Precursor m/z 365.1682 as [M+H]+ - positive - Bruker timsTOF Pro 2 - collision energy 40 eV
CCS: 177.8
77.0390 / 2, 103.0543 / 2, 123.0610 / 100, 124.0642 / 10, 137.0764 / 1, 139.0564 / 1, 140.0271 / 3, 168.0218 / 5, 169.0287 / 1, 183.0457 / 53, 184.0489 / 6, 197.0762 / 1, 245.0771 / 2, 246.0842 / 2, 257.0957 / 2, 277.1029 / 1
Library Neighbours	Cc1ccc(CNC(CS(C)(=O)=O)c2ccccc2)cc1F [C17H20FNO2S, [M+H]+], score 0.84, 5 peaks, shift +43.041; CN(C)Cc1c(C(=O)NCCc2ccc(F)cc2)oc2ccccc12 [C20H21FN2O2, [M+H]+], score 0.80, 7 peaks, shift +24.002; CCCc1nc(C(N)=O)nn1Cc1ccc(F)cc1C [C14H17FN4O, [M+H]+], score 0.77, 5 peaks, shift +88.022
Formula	C19H22F2N2O3
Smiles	COc1ccc(F)c(C(=O)NCc2ccc(F)c(CN(C)C)c2)c1OC
